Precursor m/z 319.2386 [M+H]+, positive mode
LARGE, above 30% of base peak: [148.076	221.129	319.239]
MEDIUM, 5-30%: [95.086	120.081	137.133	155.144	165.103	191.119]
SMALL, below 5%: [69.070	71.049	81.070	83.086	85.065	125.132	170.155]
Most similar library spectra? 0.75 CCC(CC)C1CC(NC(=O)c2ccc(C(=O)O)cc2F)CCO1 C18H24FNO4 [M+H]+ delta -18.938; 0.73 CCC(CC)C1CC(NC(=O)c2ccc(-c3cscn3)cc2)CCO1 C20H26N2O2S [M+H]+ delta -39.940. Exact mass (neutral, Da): 318.2307. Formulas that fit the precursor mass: C12H30N8S (-0.3 ppm), C16H31FN2O3 (-1.7 ppm), C19H30N2O2 (+1.9 ppm), C17H29F3N2 (+9.6 ppm); 10 CHNOPSFCl formulas within 10 ppm. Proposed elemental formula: C19H30N2O2. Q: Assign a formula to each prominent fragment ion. 221.129 C12H17N2O2+; 191.119 C11H15N2O+; 165.103 C9H13N2O+; 155.144 C10H19O+; 148.076 C9H10NO+; 137.133 C10H17+; 120.081 C8H10N+; 95.086 C7H11+. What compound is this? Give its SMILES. CNC(=O)c1ccc(CNC2CCOC(C(CC)CC)C2)cc1. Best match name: N-methyl-4-({[2-(pentan-3-yl)oxan-4-yl]amino}methyl)benzamide. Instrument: Bruker timsTOF Pro 2. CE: 20 eV. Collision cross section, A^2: 190.6.
